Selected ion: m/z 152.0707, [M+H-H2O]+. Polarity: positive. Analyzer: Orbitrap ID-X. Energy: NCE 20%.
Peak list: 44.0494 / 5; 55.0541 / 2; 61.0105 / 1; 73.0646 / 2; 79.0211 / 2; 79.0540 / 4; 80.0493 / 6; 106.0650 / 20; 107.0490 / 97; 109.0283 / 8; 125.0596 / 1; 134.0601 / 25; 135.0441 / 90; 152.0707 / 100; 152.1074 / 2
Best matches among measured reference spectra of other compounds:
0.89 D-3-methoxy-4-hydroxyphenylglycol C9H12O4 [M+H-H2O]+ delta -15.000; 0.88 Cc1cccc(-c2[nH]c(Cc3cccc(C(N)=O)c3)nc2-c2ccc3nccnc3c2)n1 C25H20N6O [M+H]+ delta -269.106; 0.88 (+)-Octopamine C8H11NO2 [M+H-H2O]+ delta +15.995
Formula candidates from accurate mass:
C8H11NO3 (+0.6 ppm), C6H13F2NS (+1.8 ppm)
Which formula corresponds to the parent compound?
C8H11NO3
Peak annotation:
135.0441 C8H7O2+, 134.0601 C8H8NO+, 109.0283 C6H5O2+, 107.0490 C7H7O+, 106.0650 C7H8N+, 79.0540 C6H7+, 44.0494 C2H6N+
Total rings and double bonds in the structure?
4
Natural-product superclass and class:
Alkaloids > Tyrosine alkaloids > Phenylethylamines
Translate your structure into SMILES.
NCC(O)c1ccc(O)c(O)c1
Q: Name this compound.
norepinephrine
Taxa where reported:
Vicia faba, Portulaca oleracea, Homo sapiens, Portulaca grandiflora
